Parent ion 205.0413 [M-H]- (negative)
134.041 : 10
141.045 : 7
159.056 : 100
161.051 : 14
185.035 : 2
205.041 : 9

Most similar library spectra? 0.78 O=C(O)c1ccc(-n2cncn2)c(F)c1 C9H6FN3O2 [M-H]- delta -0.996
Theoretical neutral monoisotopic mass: 206.0492
MolecularFormula: C10H7FN2O2
Interpreted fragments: 161.051 C9H6FN2-, 141.045 C9H5N2-
Which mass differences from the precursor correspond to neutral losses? CO2 (carbon dioxide) to 161.051
Substructures: carboxylic acid; benzene ring; pyrazole; aryl fluoride
Molecular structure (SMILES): O=C(O)c1ccc(-n2cccn2)c(F)c1
Which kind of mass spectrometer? Orbitrap ID-X
Which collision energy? 20% (normalized)
